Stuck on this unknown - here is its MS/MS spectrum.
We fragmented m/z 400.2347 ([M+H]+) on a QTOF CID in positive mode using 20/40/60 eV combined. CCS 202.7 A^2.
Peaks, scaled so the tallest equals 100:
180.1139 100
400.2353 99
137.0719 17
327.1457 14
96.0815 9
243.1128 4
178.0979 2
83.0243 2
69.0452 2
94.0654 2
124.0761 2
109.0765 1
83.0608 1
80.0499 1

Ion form [M+H]+; neutral M computed as 400.2347 - 1.0073 = 399.2274.
Q: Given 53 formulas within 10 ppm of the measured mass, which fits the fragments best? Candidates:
C12H31FN9O3P +0.7 ppm, 99%
C21H29N5O3 +1.0 ppm, 100%
C16H30ClN9O +3.1 ppm, 100%
C19H34N3O4P -3.2 ppm, 98%
C19H28F3N5O +7.1 ppm, 100%
Coverage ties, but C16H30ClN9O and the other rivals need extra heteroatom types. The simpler C21H29N5O3 is right (+1.0 ppm; RDBE 10).
Fragment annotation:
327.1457 C17H19N4O3+, loss of diethylamine (C4H11N)
243.1128 C14H15N2O2+, loss of C7H15N3O
180.1139 C9H14N3O+, loss of C12H16N2O2
137.0719 C7H9N2O+, loss of C14H21N3O2
96.0815 C6H10N+, loss of C15H20N4O3
Putative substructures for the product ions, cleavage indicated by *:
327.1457 *C(=O)c1cccc(NC(=O)CN2CCC(c3nc(C)no3)CC2)c1
243.1128 *C(=O)c1cccc(NC(=O)CN2CCC(*)CC2)c1
180.1139 *CN1CCC(c2nc(C)no2)CC1
96.0815 *CN1CCC(*)CC1
Taken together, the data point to N,N-diethyl-3-{2-[4-(3-methyl-1,2,4-oxadiazol-5-yl)piperidin-1-yl]acetamido}benzamide (C21H29N5O3; CCN(CC)C(=O)c1cccc(NC(=O)CN2CCC(c3nc(C)no3)CC2)c1).
Closely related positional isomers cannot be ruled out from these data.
